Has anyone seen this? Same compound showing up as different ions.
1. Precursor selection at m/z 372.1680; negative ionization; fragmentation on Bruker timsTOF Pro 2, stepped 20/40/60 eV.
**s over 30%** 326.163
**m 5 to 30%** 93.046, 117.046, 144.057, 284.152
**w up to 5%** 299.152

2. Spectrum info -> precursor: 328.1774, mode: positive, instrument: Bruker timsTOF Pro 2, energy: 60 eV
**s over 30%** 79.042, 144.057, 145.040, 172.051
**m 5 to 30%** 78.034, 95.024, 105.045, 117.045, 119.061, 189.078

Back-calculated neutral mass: 327.1698 from 372.1680 as [M+HCOO]-; 327.1701 from 328.1774 as [M+H]+.
{"formula": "C17H21N5O2", "fragments": "from the [M+H]+ precursor, 172.051 C9H6N3O+, 145.040 C8H5N2O+, 144.057 C8H6N3+, 117.045 C7H5N2+, 79.042 C5H5N+", "smiles": "CC(=O)N1CCC(NC(=O)c2cnn(-c3ccncc3)c2)CC1C"}
